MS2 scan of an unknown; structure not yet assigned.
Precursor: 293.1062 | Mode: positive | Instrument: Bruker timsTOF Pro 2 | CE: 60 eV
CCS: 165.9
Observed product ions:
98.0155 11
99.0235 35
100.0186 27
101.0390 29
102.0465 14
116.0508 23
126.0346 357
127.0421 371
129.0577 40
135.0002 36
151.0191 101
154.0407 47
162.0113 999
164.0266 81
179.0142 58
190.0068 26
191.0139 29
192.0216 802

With [M+H]+ as the ion type, we get M = 293.1062 - 1.0073 = 292.0989.
Of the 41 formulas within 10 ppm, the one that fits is C15H17ClN2O2 (+3.7 ppm, RDBE 8).
Explaining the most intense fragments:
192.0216 C10H7ClNO+, loss of C5H11NO
164.0266 C9H7ClN+, loss of C6H11NO2
162.0113 C9H5ClN+, loss of C6H13NO2
129.0577 C9H7N+, loss of C6H11ClNO2
127.0421 C9H5N+, loss of C6H13ClNO2
126.0346 C9H4N+, loss of C6H14ClNO2
Here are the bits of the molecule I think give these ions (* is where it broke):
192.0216 *COc1ccc(Cl)c2cccnc12
164.0266 *c1ccc(Cl)c2cccnc12
162.0113 *c1ccc(Cl)c2cccnc12
129.0577 *c1ccc(*)c2ncccc12
Spectrum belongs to N-tert-butyl-2-[(5-chloroquinolin-8-yl)oxy]acetamide (C15H17ClN2O2); structure given as CC(C)(C)NC(=O)COc1ccc(Cl)c2cccnc12.
Isomers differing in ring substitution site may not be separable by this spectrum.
